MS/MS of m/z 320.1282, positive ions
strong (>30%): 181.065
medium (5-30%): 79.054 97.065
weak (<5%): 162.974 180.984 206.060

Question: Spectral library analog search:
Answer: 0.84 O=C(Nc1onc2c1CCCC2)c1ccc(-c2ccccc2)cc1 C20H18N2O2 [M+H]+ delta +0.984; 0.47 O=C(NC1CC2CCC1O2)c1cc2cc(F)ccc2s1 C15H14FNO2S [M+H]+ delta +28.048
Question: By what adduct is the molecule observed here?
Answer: [M+H-H2O]+
Question: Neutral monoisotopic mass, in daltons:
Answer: 337.1314
Question: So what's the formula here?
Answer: C20H19NO4
Question: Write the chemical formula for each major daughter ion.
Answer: 181.065 C13H9O+, 97.065 C6H9O+, 79.054 C6H7+
Question: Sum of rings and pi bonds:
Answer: 12
Question: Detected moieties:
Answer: carboxylic acid, amide, benzene ring
Question: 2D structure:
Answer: O=C(O)c1ccccc1-c1ccccc1C(=O)NC1CC2CCC1O2
Question: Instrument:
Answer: Orbitrap ID-X
Question: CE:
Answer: NCE 30%
